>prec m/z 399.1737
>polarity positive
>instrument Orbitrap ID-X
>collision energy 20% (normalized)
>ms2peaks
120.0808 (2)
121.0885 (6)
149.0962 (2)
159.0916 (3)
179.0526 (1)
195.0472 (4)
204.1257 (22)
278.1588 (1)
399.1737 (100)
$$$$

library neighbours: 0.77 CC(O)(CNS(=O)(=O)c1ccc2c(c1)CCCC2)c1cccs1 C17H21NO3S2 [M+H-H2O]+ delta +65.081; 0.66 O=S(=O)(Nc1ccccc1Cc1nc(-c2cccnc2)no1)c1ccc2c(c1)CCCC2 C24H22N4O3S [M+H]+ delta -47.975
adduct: [M+H]+
neutral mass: 398.1664
candidate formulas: C22H26N2O3S (0.0 ppm), C16H25F3N2O6 (-0.1 ppm), C30H22O (-1.6 ppm), C16H28ClF5O3 (+4.3 ppm); 60 CHNOPSFCl formulas within 5 ppm
formula: C22H26N2O3S
fragments: 204.1257 C12H16N2O+, 195.0472 C10H11O2S+, 121.0885 C8H11N+
smiles: C1CCc2cc(S(=O)(=O)NCC3CC(=O)N(c4ccc(C)cc4)C3)ccc2C1
